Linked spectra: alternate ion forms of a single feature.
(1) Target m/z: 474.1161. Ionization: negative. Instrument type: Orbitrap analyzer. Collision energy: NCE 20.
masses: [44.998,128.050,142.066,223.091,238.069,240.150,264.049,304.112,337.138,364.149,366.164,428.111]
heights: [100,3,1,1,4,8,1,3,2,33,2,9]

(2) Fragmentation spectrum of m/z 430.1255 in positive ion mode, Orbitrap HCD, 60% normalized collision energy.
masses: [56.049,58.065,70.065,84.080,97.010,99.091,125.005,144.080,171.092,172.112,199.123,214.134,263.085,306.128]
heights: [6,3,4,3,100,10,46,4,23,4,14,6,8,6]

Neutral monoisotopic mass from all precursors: 429.1179 from 474.1161 as [M+HCOO]-, 429.1182 from 430.1255 as [M+H]+.
From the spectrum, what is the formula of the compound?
C21H23N3O3S2
Which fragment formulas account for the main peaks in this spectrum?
from the [M+H]+ precursor, 199.123 C13H15N2+, 171.092 C11H11N2+, 125.005 C6H5OS+, 99.091 C5H11N2+, 97.010 C5H5S+
Assigned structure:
CC1=C(c2ccccc2)S(=O)(=O)N=C1N1CCCN(C(=O)Cc2cccs2)CC1
Compound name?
1-[4-(4-METHYL-1,1-DIOXIDO-5-PHENYL-3-ISOTHIAZOLYL)-1,4-DIAZEPAN-1-YL]-2-(2-THIENYL)ETHANONE
